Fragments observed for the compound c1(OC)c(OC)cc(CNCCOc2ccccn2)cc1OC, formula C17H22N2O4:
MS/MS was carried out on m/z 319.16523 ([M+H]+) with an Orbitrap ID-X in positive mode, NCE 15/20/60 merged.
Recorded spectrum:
m=181.08571 h=100.0; m=148.05160 h=23.3; m=137.05943 h=5.9; m=138.06727 h=3.8; m=91.05381 h=2.3; m=136.05158 h=2.2; m=151.03877 h=2.1
